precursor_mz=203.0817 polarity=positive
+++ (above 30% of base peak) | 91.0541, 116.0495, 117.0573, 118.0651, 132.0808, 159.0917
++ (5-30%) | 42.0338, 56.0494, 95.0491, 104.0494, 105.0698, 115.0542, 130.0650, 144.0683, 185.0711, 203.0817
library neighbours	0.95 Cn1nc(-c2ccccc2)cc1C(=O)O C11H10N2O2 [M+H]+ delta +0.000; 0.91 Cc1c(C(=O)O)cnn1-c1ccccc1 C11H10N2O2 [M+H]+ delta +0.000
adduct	[M+H]+
formula	C11H10N2O2
precursor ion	C11H11N2O2+
fragments	185.0711 C11H9N2O+; 159.0917 C10H11N2+; 144.0683 C9H8N2+
smiles	c1ccccc1-c1c(C(=O)O)cnn1C
instrument	Orbitrap ID-X
collision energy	NCE 45
